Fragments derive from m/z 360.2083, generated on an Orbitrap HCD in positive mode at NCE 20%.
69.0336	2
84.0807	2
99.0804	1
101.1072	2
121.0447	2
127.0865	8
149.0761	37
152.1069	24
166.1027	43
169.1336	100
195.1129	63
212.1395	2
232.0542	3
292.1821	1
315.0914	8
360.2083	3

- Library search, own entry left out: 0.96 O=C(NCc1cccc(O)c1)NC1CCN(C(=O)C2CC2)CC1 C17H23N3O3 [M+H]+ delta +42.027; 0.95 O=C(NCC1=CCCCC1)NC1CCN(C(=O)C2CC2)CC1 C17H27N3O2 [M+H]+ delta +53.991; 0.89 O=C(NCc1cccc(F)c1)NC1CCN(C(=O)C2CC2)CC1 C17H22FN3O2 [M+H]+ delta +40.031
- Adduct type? [M+H]+
- Elemental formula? C20H26FN3O2
- Which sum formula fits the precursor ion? C20H27FN3O2+
- Degree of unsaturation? 9
- Structure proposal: O=C(NCC1(c2ccc(F)cc2)CC1)NC1CCN(C(=O)C2CC2)CC1
